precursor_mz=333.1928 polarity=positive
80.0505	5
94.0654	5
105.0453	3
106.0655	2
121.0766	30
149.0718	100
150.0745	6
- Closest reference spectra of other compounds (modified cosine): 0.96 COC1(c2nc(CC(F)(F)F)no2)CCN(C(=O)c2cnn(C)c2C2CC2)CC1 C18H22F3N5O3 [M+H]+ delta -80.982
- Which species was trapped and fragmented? [M+H]+
- What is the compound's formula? C17H24N4O3
- Can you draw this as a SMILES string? Cc1ccc(NC(=O)N2CCN(C(=O)C3CCCO3)CC2)c(C)n1
- Which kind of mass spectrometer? Bruker timsTOF Pro 2
- CE: 60 eV
- Collision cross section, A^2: 177.3
